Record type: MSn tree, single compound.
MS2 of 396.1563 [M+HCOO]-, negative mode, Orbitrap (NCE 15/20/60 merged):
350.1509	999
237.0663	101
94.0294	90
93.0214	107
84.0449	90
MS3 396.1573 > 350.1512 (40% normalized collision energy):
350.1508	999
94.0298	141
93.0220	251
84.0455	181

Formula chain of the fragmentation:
C21H22N3O5- -(CH2O2)-> C20H20N3O3-
1. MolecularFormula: C20H21N3O3
2. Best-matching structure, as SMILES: O=C1CCCN1CCC1CN(C(=O)c2cc[nH]c(=O)c2)c2ccccc21
